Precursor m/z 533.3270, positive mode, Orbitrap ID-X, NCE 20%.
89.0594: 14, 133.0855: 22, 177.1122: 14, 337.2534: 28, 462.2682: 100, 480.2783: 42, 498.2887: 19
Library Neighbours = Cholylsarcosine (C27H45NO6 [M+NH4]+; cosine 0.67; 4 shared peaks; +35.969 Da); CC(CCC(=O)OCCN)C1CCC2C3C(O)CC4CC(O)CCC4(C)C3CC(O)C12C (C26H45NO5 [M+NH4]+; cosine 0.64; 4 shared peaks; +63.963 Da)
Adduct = [M+NH4]+
Formula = C26H45NO7S
Precursor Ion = C26H49N2O7S+
Fragments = 498.2887 C26H44NO6S+, 480.2783 C26H42NO5S+, 462.2682 C26H40NO4S+, 337.2534 C24H33O+
Np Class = Terpenoids / Steroids / Cholane steroids
Groups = amide, alcohol, sulfonic acid, steroid-type tetracycle
Smiles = CC(CCC(=O)NCCS(=O)(=O)O)C1CCC2C3C(O)CC4CC(O)CCC4(C)C3CC(O)C12C
